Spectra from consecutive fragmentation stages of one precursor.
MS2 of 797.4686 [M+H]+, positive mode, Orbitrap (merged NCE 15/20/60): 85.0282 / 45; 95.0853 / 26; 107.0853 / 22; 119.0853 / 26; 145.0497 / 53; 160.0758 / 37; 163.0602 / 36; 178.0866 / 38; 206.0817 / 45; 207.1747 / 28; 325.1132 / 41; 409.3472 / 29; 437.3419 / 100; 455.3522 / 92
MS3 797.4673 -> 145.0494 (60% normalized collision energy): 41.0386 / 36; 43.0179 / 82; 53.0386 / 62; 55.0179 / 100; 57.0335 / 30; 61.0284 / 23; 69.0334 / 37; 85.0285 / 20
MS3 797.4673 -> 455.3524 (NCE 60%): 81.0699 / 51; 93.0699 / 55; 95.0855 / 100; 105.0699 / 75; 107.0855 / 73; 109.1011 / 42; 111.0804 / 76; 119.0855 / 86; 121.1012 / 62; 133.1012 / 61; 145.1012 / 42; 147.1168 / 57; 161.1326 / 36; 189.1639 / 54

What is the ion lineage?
C42H69O14+ -(C36H60O10)-> C6H9O4+
C42H69O14+ -(C12H22O11)-> C30H47O3+
Formula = C42H68O14
Class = Terpene glycosides
Np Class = Terpenoids / Triterpenoids
Name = (3beta,5xi,9xi)-3-{[2-O-(beta-D-Glucopyranosyl)-beta-D-glucopyranosyl]oxy}-23-hydroxyolean-12-en-28-oic acid
Smiles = C1=C2C3CC(C)(C)CCC3(C(=O)O)CCC2(C)C2(C)CCC3C(C)(CO)C(OC4OC(CO)C(O)C(O)C4OC4OC(CO)C(O)C(O)C4O)CCC3(C)C2C1
Reported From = Hedera taurica, Hedera helix, Hedera colchica
